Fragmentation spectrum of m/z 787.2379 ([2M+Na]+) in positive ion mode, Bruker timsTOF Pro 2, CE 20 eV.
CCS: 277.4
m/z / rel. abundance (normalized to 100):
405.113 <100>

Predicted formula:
C20H16F2N4O2
